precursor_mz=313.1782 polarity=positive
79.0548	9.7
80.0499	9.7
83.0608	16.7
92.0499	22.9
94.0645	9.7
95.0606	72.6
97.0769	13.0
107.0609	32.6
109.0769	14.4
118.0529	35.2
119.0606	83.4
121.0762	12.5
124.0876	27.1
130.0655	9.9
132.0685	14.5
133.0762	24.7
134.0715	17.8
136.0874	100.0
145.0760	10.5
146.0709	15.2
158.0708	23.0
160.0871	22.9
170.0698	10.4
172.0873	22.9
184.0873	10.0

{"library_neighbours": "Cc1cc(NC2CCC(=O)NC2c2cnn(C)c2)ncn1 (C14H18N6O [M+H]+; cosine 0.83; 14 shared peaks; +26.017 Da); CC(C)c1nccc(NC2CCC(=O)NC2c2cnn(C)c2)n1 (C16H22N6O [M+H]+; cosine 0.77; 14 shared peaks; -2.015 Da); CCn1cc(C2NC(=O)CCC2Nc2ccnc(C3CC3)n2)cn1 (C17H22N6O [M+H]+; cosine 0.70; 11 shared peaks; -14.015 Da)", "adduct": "[M+H]+", "candidate_formulas": "C15H25ClN4O (-2.5 ppm), C16H20N6O (+3.4 ppm), C11H26FN4O3P (-5.5 ppm), C13H26F2N2O2S (+8.4 ppm), C17H25FO4 (-8.9 ppm); 30 CHNOPSFCl formulas within 10 ppm", "formula": "C16H20N6O", "smiles": "Cn1cc(C2NC(=O)CCC2Nc2ccnc(C3CC3)n2)cn1", "instrument": "Bruker timsTOF Pro 2", "collision_energy": "60 eV", "ccs": "179.9"}
